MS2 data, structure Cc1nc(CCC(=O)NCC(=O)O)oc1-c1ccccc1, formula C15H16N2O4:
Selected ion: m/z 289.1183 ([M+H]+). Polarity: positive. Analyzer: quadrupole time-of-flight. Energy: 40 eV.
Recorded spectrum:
# peak_mz,intensity,Ion
77.0387,2,C6H5+
103.0546,100,
115.0551,2,
117.0705,9,
144.0813,4,C10H10N+
172.0763,27,C11H10NO+
214.0869,6,C13H12NO2+
